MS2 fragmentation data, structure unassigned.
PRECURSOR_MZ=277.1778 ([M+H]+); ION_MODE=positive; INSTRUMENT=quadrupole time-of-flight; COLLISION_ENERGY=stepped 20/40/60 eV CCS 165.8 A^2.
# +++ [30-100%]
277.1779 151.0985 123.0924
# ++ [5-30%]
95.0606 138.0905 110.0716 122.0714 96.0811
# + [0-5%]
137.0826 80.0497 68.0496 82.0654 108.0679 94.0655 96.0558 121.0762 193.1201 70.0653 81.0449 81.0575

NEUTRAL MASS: 276.1699
PRECURSOR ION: C13H21N6O+
FRAGMENTS: 151.0985 C7H11N4+; 123.0924 C7H11N2+; 95.0606 C5H7N2+
FORMULA: C13H20N6O
RDBE: 7
GROUPS: tertiary amine
SMILES: Cc1nnc2n1CCN(Cc1noc(CC(C)C)n1)C2
